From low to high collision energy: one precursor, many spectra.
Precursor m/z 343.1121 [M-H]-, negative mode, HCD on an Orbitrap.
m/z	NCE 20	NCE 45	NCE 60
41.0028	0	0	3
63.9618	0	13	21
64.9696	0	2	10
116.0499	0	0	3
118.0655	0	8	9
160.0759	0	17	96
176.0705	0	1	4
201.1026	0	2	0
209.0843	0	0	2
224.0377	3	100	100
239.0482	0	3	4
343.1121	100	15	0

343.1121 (C18H19N2O3S-) rules the low-energy spectrum, and 224.0377 (C10H10NO3S-) rules the high-energy one.
Annotate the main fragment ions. 224.0377 C10H10NO3S-, 160.0759 C10H10NO-, 63.9618 O2S-
Deduce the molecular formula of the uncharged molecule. C18H20N2O3S
SMILES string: CC(NS(=O)(=O)c1ccc2c(c1)CCN2C(C)=O)c1ccccc1
